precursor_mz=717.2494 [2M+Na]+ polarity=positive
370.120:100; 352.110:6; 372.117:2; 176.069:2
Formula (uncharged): C17H21N3O3S. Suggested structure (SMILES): COc1cc2nc(C)sc2cc1NC(=O)CN1CCCCCC1=O. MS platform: Bruker timsTOF Pro 2. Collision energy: 60 eV. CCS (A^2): 256.3.
